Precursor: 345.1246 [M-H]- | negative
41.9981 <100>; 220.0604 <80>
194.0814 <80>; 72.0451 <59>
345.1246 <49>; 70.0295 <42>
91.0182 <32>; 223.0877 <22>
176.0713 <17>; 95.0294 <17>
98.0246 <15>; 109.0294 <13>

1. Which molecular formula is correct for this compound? C18H19FN2O4
2. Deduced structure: CC(O)(CNC(=O)NCc1ccc(F)cc1)c1ccc2c(c1)OCO2
3. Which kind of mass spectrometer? Orbitrap ID-X
4. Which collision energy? NCE 20/30/60 merged
